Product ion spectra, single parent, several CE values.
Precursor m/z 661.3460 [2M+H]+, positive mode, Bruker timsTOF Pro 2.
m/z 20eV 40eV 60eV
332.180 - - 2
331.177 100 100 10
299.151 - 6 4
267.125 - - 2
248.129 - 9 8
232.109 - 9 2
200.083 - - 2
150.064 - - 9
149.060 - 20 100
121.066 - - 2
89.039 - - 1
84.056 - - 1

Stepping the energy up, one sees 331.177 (C17H23N4O3+) lose its lead to 149.060 (C9H9O2+).
FRAGMENTS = 331.177 C17H23N4O3+; 149.060 C9H9O2+
FORMULA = C17H22N4O3
SMILES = COCc1cccc(C(=O)N2CC(OC)CC2c2nncn2C)c1
